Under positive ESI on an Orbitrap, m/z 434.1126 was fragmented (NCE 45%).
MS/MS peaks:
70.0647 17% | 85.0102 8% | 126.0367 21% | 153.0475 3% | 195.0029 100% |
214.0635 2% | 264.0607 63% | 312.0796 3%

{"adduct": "[M+H]+", "fragments": "195.0029 C5H5F2N2O2S+, 126.0367 C6H8NS+, 70.0647 C4H8N+", "formula": "C16H21F2N5O3S2", "rdbe": "8", "groups": "amide; sulfonamide; pyrrolidine; pyrazole; thiazole", "smiles": "Cc1nc(CCNC(=O)C2CCCN2S(=O)(=O)c2cnn(C(F)F)c2C)cs1", "name": "1-{[1-(DIFLUOROMETHYL)-5-METHYL-1H-PYRAZOL-4-YL]SULFONYL}-N-[2-(2-METHYL-1,3-THIAZOL-4-YL)ETHYL]PROLINAMIDE"}
